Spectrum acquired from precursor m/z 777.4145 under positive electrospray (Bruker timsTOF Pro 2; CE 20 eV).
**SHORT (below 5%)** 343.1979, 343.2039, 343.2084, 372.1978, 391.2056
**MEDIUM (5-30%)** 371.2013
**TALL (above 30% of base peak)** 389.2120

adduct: [2M+H]+
formula: C18H32N2O5S
smiles: CCCCS(=O)(=O)N1CCC(C(=O)NC2(C(=O)O)CCC(C)CC2)CC1
name: 1-[1-(butane-1-sulfonyl)piperidine-4-amido]-4-methylcyclohexane-1-carboxylic acid
